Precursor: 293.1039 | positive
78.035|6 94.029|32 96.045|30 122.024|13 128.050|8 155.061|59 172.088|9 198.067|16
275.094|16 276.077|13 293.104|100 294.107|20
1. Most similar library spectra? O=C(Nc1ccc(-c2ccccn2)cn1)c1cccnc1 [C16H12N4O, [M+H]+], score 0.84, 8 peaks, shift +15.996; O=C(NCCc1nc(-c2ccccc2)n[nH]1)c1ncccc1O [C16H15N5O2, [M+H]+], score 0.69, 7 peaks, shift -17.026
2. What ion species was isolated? [M+H]+
3. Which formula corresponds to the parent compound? C16H12N4O2
4. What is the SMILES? O=C(Nc1ccc(-c2ccccn2)cn1)c1cncc(O)c1
5. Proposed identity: N-{[2,3'-bipyridin]-6'-yl}-5-hydroxypyridine-3-carboxamide
6. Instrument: Bruker timsTOF Pro 2
7. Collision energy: 20/40/60 eV combined
8. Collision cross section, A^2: 174.2
